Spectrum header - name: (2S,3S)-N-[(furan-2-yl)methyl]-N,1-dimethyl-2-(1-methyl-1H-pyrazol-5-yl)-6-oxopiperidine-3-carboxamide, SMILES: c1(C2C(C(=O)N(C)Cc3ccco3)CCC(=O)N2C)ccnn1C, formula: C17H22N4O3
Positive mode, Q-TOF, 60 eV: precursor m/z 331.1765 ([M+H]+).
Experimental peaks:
TALL [above 30% of base peak]: [81.0337 [C5H5O+]]
MEDIUM [5-30%]: [147.0561 [C8H7N2O+],83.0605 [C4H7N2+],133.0763 [C8H9N2+],119.0607 [C7H7N2+],92.0502 [C6H6N+]]
SHORT [below 5%]: [145.0408 [C8H5N2O+],106.0665 [C7H8N+],118.0528 [C7H6N2+],95.0612 [C5H7N2+],161.0708 [C9H9N2O+]]
CCS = 175.8
